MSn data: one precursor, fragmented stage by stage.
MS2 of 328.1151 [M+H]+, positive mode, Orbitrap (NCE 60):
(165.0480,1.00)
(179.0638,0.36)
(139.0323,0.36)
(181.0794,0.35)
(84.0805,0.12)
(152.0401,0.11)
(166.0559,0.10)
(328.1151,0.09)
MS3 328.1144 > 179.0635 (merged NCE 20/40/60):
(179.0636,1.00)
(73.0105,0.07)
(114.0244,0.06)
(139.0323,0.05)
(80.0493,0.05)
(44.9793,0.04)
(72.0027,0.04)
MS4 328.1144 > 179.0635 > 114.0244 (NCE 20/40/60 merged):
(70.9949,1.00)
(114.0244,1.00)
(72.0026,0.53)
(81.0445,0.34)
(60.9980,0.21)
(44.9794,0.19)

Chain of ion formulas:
C14H22N3O2S2+ -(C5H11NO2S)-> C9H11N2S+
Formula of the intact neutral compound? C14H21N3O2S2
Structure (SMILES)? Cc1cn2c(S(=O)(=O)N3CCCCC3)c(C(C)C)nc2s1
Compound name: 1-{[2-METHYL-6-(PROPAN-2-YL)IMIDAZO[2,1-B][1,3]THIAZOL-5-YL]SULFONYL}PIPERIDINE
